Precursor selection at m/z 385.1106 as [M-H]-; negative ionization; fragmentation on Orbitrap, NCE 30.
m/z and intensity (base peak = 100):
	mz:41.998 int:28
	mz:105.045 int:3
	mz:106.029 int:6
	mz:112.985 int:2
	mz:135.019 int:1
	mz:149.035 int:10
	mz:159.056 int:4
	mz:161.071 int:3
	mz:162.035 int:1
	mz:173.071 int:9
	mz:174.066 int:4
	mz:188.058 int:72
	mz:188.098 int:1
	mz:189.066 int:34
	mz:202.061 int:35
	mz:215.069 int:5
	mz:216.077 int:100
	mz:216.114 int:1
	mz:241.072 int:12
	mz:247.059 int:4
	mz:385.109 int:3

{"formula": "C19H16F2N4O3", "fragments": "241.072 C12H9N4O2-; 216.077 C11H10N3O2-; 202.061 C10H8N3O2-; 188.058 C10H8N2O2-; 41.998 CNO-", "smiles": "c1(-c2nc(C3CC3)no2)ccc(=O)n(CC(=O)NCc2ccc(F)cc2F)c1"}
